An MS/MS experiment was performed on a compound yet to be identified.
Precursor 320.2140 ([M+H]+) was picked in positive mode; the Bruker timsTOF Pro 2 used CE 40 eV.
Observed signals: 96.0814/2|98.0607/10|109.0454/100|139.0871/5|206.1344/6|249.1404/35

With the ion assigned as [M+H]+, the free molecule has mass 320.2140 - 1.0073 = 319.2067.
Elemental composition C18H26FN3O (+2.3 ppm, RDBE 7), picked from 13 formulas within 10 ppm.
Major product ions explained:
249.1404 C14H18FN2O+, loss of pyrrolidine (C4H9N)
206.1344 C13H17FN+, loss of C5H10N2O
139.0871 C7H11N2O+, loss of C11H16FN
109.0454 C7H6F+, loss of C11H21N3O; fluorobenzyl
98.0607 C5H8NO+, loss of C13H19FN2
Fragments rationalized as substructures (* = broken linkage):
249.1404 *C(=O)NCC1CCN(Cc2ccccc2F)CC1
206.1344 *CC1CCN(Cc2ccccc2F)CC1
109.0454 *Cc1ccccc1F
98.0607 *C(=O)N1CCCC1
Verdict: O=C(NCC1CCN(Cc2ccccc2F)CC1)N1CCCC1 (formula C18H26FN3O).
